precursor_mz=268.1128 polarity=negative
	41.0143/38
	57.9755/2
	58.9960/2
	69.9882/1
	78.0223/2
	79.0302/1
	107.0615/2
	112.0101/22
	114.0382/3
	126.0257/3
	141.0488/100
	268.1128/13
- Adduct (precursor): [M-H]-
- Which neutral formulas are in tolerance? C12H19N3O2S (+1.0 ppm), C11H21ClFNO3 (+2.5 ppm), C10H21FNO4P (+3.2 ppm), C7H20ClN7S (+4.2 ppm); 9 CHNOPSFCl formulas within 5 ppm
- Molecular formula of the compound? C12H19N3O2S
- Interpreted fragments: 141.0488 C6H9N2S-; 126.0257 C5H6N2S-; 112.0101 C4H4N2S-; 41.0143 CHN2-
- What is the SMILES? N(C(=O)NCC1CCCO1)c1nc(CC)c(C)s1
- Instrument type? Orbitrap ID-X, MSn scans merged into one pseudo-MS2
- Which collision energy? NCE 20/30/40/60 merged
